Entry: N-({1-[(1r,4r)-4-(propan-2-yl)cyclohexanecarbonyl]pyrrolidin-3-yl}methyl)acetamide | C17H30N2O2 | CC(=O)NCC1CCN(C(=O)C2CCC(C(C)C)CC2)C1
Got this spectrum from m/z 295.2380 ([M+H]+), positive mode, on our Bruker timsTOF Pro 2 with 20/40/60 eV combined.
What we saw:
143.118 100 (C7H15N2O+); 295.239 77 (C17H31N2O2+); 84.081 22 (C5H10N+);
125.108 22 (C7H13N2+); 69.070 18 (C5H9+); 83.086 13 (C6H11+);
125.133 8 (C9H17+); 101.108 7 (C5H13N2+); 82.065 6 (C5H8N+);
253.228 2 (C15H29N2O+)
CCS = 176.3
